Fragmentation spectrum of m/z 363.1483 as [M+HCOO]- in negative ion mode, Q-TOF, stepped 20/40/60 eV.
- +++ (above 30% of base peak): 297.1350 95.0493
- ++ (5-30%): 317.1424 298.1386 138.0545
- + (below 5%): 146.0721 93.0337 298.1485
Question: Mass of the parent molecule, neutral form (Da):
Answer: 318.1492
Question: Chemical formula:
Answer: C16H19FN4O2
Question: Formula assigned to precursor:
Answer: C17H20FN4O4-
Question: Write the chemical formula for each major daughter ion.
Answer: 317.1424 C16H18FN4O2-; 297.1350 C16H17N4O2-; 95.0493 C6H7O-
Question: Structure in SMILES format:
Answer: C(CC(=O)NCC1CC(F)CN1c1cccnn1)c1ccco1
